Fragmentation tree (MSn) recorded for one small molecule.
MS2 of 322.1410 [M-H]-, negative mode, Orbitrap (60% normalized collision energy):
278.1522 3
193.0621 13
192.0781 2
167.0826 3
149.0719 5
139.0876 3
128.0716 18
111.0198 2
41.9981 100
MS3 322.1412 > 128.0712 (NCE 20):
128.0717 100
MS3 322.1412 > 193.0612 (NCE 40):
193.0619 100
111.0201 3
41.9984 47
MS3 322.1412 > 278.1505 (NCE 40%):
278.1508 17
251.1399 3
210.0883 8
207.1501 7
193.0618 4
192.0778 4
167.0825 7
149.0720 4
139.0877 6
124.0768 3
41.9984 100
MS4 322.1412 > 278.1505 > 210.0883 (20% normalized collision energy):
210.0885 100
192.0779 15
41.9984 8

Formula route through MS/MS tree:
C15H20N3O5- -(C9H10N2O3)-> C6H10NO2-
C15H20N3O5- -(C6H11NO2)-> C9H9N2O3-
C15H20N3O5- -(CO2)-> C14H20N3O3- -(C5H8)-> C9H12N3O3-
formula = C15H21N3O5
smiles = CC1(C(=O)O)CCN(C(=O)C2CCC3(CC2)NC(=O)NC3=O)C1
